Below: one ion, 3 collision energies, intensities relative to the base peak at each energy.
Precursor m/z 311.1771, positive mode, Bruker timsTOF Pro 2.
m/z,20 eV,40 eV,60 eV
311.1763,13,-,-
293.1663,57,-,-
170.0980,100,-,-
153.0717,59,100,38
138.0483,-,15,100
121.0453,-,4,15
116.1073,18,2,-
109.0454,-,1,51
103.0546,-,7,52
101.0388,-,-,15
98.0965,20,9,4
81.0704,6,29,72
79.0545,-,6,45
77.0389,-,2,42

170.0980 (C9H13FNO+) dominates at low energy and 138.0483 (C8H7FO+) at high energy.
ADDUCT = [M+H]+
FRAGMENTS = 293.1663 C16H22FN2O2+, 170.0980 C9H13FNO+, 153.0717 C9H10FO+, 138.0483 C8H7FO+, 121.0453 C8H6F+, 116.1073 C6H14NO+, 109.0454 C7H6F+, 103.0546 C8H7+
FORMULA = C16H23FN2O3
SMILES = c1(OC)cc(CCNC(=O)NCC2CCC(O)C2)ccc1F
